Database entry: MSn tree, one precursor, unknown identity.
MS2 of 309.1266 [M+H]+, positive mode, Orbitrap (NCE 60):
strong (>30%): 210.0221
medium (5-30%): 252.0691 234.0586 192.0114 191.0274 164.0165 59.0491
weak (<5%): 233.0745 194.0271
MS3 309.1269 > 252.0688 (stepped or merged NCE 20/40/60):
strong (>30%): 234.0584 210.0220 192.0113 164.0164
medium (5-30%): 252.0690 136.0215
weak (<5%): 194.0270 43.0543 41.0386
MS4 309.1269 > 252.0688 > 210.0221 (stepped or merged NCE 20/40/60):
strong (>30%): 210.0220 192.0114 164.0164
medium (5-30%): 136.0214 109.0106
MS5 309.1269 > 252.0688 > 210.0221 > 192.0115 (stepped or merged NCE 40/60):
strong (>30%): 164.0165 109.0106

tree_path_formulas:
C15H21N2O3S+ -(C3H7N)-> C12H14NO3S+ -(C3H6)-> C9H8NO3S+ -(H2O)-> C9H6NO2S+
What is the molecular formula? C15H20N2O3S
Assigned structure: CCCn1ccc2sc(C)c(C(=O)NCCOC)c2c1=O
Compound: N-(2-METHOXYETHYL)-2-METHYL-4-OXO-5-PROPYL-4H,5H-THIENO[3,2-C]PYRIDINE-3-CARBOXAMIDE
